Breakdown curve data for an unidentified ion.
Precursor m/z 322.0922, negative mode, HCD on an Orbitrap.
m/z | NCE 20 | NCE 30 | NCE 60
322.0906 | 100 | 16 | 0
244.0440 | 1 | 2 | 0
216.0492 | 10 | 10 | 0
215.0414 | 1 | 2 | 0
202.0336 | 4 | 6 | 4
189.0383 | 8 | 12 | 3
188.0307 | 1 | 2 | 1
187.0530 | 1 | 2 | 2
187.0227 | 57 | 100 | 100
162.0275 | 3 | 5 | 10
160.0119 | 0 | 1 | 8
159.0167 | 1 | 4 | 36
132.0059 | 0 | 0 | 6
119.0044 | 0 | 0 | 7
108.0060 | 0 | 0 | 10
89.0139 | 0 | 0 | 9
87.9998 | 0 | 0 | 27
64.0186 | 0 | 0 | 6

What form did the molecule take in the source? [M-H]-. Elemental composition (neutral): C14H12F3N5O. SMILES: OC(CNc1ccc2nnc(C(F)(F)F)n2n1)c1ccccc1. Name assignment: 1-phenyl-2-{[3-(trifluoromethyl)-[1,2,4]triazolo[4,3-b]pyridazin-6-yl]amino}ethan-1-ol.
